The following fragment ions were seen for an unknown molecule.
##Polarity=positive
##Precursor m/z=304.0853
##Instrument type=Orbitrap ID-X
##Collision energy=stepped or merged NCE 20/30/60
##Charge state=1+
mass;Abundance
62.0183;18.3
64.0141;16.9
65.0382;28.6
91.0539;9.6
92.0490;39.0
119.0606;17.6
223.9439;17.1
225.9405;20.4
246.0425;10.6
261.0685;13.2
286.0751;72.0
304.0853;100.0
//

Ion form [M+H]+; neutral M computed as 304.0853 - 1.0073 = 303.0780.
24 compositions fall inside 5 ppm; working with C15H14ClN3O2 (+1.9 ppm; RDBE 10).
Given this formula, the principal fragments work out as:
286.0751 C15H13ClN3O+, loss of water (H2O)
246.0425 C12H9ClN3O+, loss of C3H6O
119.0606 C7H7N2+, loss of C8H8ClNO2
92.0490 C6H6N+, loss of C9H9ClN2O2
91.0539 C7H7+, loss of C8H8ClN3O2
Putative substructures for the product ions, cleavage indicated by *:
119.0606 *c1cc(C2CC2)ncn1
The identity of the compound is c1cc(Cl)cc(NC(=O)c2cc(C3CC3)ncn2)c1OC, formula C15H14ClN3O2.
